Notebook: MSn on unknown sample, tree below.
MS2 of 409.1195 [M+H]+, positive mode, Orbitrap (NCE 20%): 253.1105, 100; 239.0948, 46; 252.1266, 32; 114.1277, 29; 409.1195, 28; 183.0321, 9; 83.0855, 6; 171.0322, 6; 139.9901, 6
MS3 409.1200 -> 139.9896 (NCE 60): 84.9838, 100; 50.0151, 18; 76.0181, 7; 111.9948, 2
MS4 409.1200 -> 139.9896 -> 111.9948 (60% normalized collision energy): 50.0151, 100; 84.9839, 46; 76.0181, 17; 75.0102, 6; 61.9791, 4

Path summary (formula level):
C19H23Cl2N4O2+ -(C13H20ClN3O)-> C6H3ClNO+ -(CO)-> C5H3ClN+
Question: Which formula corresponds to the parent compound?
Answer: C19H22Cl2N4O2
Question: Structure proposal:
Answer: CC(C)CC(CN(C)C(=O)c1ccncc1Cl)NC(=O)c1ccncc1Cl
